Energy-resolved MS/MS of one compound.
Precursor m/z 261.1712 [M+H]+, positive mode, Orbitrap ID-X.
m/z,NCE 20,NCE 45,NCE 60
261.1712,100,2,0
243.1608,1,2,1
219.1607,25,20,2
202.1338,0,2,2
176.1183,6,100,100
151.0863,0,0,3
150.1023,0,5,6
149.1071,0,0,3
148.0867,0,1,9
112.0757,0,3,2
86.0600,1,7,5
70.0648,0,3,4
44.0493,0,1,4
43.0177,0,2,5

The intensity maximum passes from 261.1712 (C14H21N4O+) at low energy to 176.1183 (C10H14N3+) at high energy.
1. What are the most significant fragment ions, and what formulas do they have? 219.1607 C12H19N4+; 176.1183 C10H14N3+
2. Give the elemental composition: C14H20N4O
3. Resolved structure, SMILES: CC(=O)N1CCN(c2ncc3c(n2)CCCC3)CC1
